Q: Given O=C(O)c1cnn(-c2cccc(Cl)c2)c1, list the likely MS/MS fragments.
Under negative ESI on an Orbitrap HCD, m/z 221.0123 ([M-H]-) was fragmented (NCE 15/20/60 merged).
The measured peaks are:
- above 30% of base peak: 177.0218
- 5-30%: 126.0113 150.0111 221.0117
